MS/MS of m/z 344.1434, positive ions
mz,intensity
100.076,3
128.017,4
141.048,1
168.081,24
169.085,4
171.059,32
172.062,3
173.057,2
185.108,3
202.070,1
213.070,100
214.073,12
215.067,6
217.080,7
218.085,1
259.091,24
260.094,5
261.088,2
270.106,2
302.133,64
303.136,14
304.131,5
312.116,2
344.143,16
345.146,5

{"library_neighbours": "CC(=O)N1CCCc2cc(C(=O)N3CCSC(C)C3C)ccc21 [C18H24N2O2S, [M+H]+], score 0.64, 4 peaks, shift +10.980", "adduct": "[M+H]+", "neutral_mass": "343.1354", "candidate_formulas": "C13H24F3N3S2 (-0.7 ppm), C18H21N3O2S (+2.0 ppm), C15H23Cl2N5 (+9.0 ppm), C15H22F5NS (-9.3 ppm); 60 CHNOPSFCl formulas within 10 ppm", "formula": "C18H21N3O2S", "smiles": "C#Cc1cccc(N(C)Cc2csc(N(CCOC)C(C)=O)n2)c1", "name": "N-(4-{[(3-ethynylphenyl)(methyl)amino]methyl}-1,3-thiazol-2-yl)-N-(2-methoxyethyl)acetamide", "instrument": "Bruker timsTOF Pro 2", "collision_energy": "20 eV", "ccs": "176.7"}
